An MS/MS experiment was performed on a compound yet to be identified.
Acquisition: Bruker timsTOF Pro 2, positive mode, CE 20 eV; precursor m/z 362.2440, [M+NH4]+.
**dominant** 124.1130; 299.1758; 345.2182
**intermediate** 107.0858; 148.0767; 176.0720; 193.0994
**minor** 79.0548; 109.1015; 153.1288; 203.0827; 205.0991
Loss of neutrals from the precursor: H3N (ammonia from the adduct) to 345.2182
MolecularFormula: C20H28N2O3
Functional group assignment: amide; benzene ring
Best-matching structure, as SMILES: CCOC1CC(NC(=O)Cc2ccc(NC(C)=O)cc2)C12CCCC2
